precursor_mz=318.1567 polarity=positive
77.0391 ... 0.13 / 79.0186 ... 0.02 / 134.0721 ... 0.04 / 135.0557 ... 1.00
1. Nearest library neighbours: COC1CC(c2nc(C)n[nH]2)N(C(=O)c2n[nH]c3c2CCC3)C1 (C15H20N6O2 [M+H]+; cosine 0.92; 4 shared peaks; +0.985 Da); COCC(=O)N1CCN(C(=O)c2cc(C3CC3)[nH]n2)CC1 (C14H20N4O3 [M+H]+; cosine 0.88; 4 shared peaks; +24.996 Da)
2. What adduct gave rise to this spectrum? [M+H]+
3. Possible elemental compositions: C15H19N5O3 (+2.0 ppm), C14H23NO7 (+6.2 ppm), C10H25F2N5S2 (-7.9 ppm); 31 CHNOPSFCl formulas within 10 ppm
4. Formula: C15H19N5O3
5. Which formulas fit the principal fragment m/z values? 135.0557 C7H7N2O+, 134.0721 C7H8N3+
6. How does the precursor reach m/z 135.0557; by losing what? C8H13N3O2
7. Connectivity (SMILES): C1Cc2cc(C(=O)NC3COCC3Oc3cnn(C)c3)nn2C1
8. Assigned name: N-[(3S,4S)-4-[(1-methyl-1H-pyrazol-4-yl)oxy]oxolan-3-yl]-4H,5H,6H-pyrrolo[1,2-b]pyrazole-2-carboxamide
9. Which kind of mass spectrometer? Bruker timsTOF Pro 2
10. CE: 60 eV
11. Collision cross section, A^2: 171.8
